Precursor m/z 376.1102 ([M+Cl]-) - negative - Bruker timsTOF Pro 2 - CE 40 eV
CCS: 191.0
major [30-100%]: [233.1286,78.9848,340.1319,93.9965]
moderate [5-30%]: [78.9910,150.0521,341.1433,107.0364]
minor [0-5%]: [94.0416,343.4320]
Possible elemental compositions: C15H23N3O4S (-0.4 ppm), C15H20F5NO2 (-1.8 ppm), C12H24FN3O5S (-3.7 ppm), C9H21FN7O4P (+9.2 ppm); 54 CHNOPSFCl formulas within 10 ppm
Which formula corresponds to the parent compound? C15H23N3O4S
Interpreted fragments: 341.1433 C15H23N3O4S-; 340.1319 C15H22N3O4S-; 233.1286 C13H17N2O2-; 93.9965 CH4NO2S-; 78.9848 CH3O2S-
Translate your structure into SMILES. CS(=O)(=O)NCc1ccc(C(=O)NC2CC2C2CCNCC2)o1
